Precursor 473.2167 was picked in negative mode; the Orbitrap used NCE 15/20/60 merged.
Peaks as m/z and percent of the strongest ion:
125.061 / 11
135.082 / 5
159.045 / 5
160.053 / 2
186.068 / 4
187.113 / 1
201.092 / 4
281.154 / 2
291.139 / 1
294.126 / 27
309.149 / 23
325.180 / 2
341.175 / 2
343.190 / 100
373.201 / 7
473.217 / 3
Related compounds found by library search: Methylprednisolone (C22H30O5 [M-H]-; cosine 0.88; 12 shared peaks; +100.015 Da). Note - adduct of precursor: [M-H]-. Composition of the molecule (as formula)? C26H34O8. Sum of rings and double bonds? 10. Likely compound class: Pregnane steroids. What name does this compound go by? Methylprednisolone hemisuccinate. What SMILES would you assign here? CC1CC2C(C(O)CC3(C)C2CCC3(O)C(=O)COC(=O)CCC(=O)O)C2(C)C=CC(=O)C=C12.
